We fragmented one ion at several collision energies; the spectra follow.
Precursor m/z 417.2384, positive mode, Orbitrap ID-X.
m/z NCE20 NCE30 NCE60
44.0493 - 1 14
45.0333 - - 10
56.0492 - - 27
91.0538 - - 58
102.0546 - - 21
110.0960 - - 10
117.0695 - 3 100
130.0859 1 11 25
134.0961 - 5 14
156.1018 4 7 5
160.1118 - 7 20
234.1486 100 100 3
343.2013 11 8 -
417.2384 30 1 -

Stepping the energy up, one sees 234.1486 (C14H20NO2+) lose its lead to 117.0695 (C9H9+).
Question: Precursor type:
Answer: [M+H]+
Question: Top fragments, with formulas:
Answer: 343.2013 C20H27N2O3+; 234.1486 C14H20NO2+; 160.1118 C11H14N+; 134.0961 C9H12N+; 130.0859 C6H12NO2+; 117.0695 C9H9+; 110.0960 C7H12N+; 102.0546 C4H8NO2+
Question: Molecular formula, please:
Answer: C23H32N2O5
Question: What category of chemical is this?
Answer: Organic acids and derivatives > Carboxylic acids and derivatives > Amino acids, peptides, and analogues
Question: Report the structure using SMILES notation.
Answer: CCOC(=O)C(CCc1ccccc1)NC(C)C(=O)N1C(C(=O)O)CC2CCCC21
Question: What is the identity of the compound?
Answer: Ramipril (Altace)
